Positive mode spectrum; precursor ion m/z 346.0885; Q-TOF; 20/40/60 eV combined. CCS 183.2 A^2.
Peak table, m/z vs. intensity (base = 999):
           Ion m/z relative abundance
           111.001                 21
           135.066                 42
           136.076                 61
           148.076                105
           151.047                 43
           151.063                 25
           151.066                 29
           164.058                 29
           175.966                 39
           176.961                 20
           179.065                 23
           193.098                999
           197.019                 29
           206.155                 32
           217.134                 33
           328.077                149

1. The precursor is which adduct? [M+H]+
2. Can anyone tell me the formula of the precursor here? C15H21ClNO4S+
3. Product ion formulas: 328.077 C15H19ClNO3S+; 151.047 C8H9NS+; 136.076 C8H10NO+
4. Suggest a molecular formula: C15H20ClNO4S
5. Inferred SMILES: O=C(O)CCCC1CCCCN1S(=O)(=O)c1ccc(Cl)cc1
6. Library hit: 4-[1-(4-chlorobenzenesulfonyl)piperidin-2-yl]butanoic acid
